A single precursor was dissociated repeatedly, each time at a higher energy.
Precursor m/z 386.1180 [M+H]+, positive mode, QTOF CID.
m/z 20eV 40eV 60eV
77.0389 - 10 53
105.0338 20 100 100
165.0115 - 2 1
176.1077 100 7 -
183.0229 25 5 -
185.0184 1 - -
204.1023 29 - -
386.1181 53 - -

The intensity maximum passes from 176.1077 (C11H14NO+) at low energy to 105.0338 (C7H5O+) at high energy.
Formula: C19H19N3O4S
Smiles: CC(C)C(NC(=O)c1ccccc1)C(=O)OCc1cc(=O)n2ccsc2n1
